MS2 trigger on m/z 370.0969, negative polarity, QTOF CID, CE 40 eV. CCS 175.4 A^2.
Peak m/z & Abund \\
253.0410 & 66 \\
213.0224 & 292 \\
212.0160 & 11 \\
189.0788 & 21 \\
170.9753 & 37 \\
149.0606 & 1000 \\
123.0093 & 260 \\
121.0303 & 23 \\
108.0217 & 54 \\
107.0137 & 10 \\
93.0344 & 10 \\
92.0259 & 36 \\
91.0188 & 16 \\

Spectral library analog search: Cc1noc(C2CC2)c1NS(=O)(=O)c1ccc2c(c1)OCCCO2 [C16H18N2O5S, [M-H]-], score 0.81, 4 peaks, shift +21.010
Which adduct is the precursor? [M-H]-
Monoisotopic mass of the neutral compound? 371.1039
Neutral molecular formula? C16H21NO7S
Fragment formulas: 213.0224 C9H9O4S-; 149.0606 C9H9O2-; 123.0093 C6H3O3-
Canonical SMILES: COCC1(C(=O)O)CCCN1S(=O)(=O)c1cccc2c1OCCCO2
